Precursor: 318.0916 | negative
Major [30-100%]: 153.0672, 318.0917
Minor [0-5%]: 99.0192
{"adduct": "[M-H]-", "formula": "C15H17N3O3S", "groups": "amide, methoxy, benzene ring", "name": "2-(cyclopropylmethoxy)-N-[3-(3-methoxyphenyl)-1,2,4-thiadiazol-5-yl]acetamide", "smiles": "COc1cccc(-c2nsc(NC(=O)COCC3CC3)n2)c1", "instrument": "Bruker timsTOF Pro 2", "collision_energy": "stepped 20/40/60 eV", "ccs": "194.6"}
